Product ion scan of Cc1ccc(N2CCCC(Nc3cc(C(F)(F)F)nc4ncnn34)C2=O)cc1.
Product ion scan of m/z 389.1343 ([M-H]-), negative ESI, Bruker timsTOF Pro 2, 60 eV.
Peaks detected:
106.0657;0.14[C7H8N-] 132.0311;0.19[C5H2N5-] 147.0049;0.12 160.0127;0.48 174.0159;0.51 187.0238;0.86[C6H2F3N4-] 200.0191;0.12[C6HF3N5-] 202.0345;0.33[C6H3F3N5-] 213.0392;0.20[C8H4F3N4-] 214.0375;0.12 226.0345;0.29[C8H3F3N5-] 240.0506;1.00[C9H5F3N5-]
CCS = 193.3
